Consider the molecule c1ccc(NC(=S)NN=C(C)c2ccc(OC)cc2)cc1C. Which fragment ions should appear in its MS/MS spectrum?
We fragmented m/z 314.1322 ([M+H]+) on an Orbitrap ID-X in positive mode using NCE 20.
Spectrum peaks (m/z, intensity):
108.0807 [14] 148.0757 [31] 149.0836 [13] 150.0914 [13] 165.1024 [3] 207.0590 [100] 314.1327 [20]
